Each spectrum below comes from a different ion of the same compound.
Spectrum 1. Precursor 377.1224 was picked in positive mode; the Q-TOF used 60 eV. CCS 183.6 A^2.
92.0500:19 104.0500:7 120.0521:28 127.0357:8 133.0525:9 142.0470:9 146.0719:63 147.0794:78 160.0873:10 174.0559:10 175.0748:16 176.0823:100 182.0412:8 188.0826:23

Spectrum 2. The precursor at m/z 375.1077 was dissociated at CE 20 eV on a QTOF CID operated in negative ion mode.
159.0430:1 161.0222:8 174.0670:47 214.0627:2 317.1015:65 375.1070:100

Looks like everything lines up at 376.1151 from 377.1224 as [M+H]+, 376.1150 from 375.1077 as [M-H]- neutral.
Formula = C18H15F3N4O2
Fragments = from the [M-H]- precursor, 317.1015 C16H12F3N4-, 174.0670 C9H8N3O-
Smiles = Cn1ncnc1-c1ccc(OCC(=O)Nc2cccc(C(F)(F)F)c2)cc1
Name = 2-[4-(1-methyl-1H-1,2,4-triazol-5-yl)phenoxy]-N-[3-(trifluoromethyl)phenyl]acetamide
